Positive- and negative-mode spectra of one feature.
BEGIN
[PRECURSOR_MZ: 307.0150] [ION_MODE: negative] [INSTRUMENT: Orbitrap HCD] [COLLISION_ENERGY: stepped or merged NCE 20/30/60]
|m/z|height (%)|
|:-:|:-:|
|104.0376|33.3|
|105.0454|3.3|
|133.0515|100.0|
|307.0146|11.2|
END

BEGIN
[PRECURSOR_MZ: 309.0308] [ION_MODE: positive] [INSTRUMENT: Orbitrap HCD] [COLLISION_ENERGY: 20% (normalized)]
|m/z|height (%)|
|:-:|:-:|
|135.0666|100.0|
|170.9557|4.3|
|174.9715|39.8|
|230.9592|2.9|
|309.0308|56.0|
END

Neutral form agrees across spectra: 308.0223 from 307.0150 as [M-H]-; 308.0235 from 309.0308 as [M+H]+.
What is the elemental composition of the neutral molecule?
C13H10Cl2N4O
Fragment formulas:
from the [M-H]- precursor, 133.0515 C6H5N4-
Top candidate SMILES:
Oc1c(Cl)cc(Cl)cc1CNc1ccc2n[nH]nc2c1
